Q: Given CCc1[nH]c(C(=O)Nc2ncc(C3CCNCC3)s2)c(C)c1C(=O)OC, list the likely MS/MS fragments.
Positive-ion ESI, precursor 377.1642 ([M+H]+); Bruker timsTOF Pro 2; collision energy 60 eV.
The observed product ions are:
77.039 199
79.018 134
79.055 300
80.050 128
81.070 108
82.066 281 C5H8N+
84.081 70 C5H10N+
91.055 168 C7H7+
93.058 99 C6H7N+
96.081 384 C6H10N+
106.066 409 C7H8N+
108.081 978 C7H10N+
134.061 543 C8H8NO+
138.092 79 C8H12NO+
142.069 162
151.063 88
162.055 546 C9H8NO2+
164.071 118 C9H10NO2+
184.091 273 C8H14N3S+
194.082 999 C10H12NO3+
Collision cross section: 207.5
